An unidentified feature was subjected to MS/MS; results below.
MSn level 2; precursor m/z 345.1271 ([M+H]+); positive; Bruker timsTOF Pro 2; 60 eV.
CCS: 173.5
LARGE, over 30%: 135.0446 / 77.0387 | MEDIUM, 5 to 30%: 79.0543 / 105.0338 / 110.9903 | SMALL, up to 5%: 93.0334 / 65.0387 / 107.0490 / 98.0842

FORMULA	C18H20N2O3S
GROUPS	amide; tertiary amine; benzene ring; thiophene
SMILES	O=C(c1cccs1)N1CCCN(Cc2cccc3c2OCO3)CC1
